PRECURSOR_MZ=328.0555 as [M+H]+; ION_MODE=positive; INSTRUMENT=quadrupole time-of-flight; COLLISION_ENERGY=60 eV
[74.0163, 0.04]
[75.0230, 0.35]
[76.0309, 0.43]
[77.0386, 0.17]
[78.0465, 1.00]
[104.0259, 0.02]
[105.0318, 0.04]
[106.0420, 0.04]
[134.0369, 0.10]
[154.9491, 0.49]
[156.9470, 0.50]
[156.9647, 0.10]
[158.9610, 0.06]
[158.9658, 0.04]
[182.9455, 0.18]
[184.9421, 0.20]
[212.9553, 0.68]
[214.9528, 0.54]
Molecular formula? C14H18BrNO3
SMILES: CC1CN(Cc2cc3c(cc2Br)OCO3)CC(C)O1
